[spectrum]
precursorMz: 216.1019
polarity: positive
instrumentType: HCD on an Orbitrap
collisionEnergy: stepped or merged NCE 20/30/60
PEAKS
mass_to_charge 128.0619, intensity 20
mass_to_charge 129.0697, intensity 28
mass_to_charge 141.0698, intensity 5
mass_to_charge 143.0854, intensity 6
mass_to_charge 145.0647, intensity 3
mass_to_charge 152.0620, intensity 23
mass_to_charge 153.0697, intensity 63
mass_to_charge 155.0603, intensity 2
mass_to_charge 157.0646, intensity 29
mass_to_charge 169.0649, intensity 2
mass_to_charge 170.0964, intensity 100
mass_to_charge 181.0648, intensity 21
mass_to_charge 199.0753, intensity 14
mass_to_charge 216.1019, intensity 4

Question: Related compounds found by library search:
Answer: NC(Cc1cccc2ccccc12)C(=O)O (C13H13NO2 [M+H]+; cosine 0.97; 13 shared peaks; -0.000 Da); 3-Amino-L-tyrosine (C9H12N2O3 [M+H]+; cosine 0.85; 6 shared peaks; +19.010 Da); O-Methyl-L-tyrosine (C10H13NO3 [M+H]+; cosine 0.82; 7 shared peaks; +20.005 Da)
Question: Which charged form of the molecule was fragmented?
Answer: [M+H]+
Question: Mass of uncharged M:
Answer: 215.0946
Question: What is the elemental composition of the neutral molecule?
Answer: C13H13NO2
Question: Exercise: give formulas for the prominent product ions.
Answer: 181.0648 C13H9O+, 170.0964 C12H12N+, 153.0697 C12H9+, 152.0620 C12H8+, 129.0697 C10H9+
Question: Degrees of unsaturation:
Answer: 8
Question: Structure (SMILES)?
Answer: NC(Cc1ccc2ccccc2c1)C(=O)O
Question: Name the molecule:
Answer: 3-(2-Naphthyl)-L-alanine
